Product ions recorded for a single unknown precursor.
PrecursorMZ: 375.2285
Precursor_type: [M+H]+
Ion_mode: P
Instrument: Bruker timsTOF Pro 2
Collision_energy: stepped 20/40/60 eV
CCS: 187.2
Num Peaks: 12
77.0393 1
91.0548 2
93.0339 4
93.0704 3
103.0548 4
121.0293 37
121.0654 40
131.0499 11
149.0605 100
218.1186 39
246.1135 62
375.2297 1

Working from [M+H]+: M = 375.2285 - 1.0073 = 374.2212 Da.
Note: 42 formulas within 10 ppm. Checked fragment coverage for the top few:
C14H30N8O2S -0.1 ppm, 63%
C21H30N2O4 +1.8 ppm, 100%
C17H26N8O2 +9.0 ppm, 80%
C26H30O2 -9.0 ppm, 67%
Top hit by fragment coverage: C21H30N2O4 [+1.8 ppm, RDBE 8]
The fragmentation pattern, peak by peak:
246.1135 C14H16NO3+, loss of C7H15NO
218.1186 C13H16NO2+, loss of C8H15NO2
149.0605 C9H9O2+, loss of C12H22N2O2
121.0654 C8H9O+, loss of C13H22N2O3
121.0293 C7H5O2+, loss of C14H26N2O2
Structure: c1(C(=O)N2CCCC2C(=O)N2CCCC(OC)CC2)ccccc1OCC (C21H30N2O4).
